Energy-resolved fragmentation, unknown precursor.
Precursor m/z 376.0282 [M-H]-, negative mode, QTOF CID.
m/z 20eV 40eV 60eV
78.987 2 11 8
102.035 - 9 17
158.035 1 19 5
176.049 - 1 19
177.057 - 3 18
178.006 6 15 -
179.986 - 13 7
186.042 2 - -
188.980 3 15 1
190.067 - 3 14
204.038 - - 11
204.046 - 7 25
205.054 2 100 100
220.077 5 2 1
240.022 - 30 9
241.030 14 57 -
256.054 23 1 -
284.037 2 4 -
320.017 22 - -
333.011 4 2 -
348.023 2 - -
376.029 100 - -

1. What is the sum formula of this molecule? C15H12ClN5O3S
2. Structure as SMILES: CS(=O)(=O)c1ccc(Cl)c(C(=O)Nc2cccc(-c3nnn[nH]3)c2)c1
